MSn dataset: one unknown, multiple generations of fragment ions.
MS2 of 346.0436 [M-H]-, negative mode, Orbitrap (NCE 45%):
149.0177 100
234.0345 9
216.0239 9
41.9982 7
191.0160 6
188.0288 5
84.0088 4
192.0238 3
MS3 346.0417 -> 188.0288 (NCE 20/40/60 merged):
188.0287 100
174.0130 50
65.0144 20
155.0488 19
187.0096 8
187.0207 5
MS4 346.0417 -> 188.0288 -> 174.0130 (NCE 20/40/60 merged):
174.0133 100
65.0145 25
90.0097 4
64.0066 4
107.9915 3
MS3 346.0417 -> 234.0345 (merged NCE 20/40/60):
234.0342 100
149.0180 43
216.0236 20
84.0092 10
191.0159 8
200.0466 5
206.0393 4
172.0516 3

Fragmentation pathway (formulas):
C16H13ClN3O2S- -(C7H7ClO2)-> C9H6N3S- -(CH2)-> C8H4N3S-
C16H13ClN3O2S- -(C6H5Cl)-> C10H8N3O2S-
FORMULA: C16H14ClN3O2S
SMILES: O=C(NCC(O)c1cccc(Cl)c1)c1cn[nH]c1-c1ccsc1
